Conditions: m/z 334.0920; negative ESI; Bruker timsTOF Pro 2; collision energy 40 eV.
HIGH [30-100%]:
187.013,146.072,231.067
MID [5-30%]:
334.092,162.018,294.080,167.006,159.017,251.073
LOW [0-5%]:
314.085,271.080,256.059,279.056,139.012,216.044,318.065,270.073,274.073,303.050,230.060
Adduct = [M-H]-
Formula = C15H12F3N5O
Smiles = Cc1nn(C)c2ncc(C(=O)Nc3cc(C(F)(F)F)ccn3)cc12
Name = 1,3-dimethyl-N-[4-(trifluoromethyl)pyridin-2-yl]-1H-pyrazolo[3,4-b]pyridine-5-carboxamide
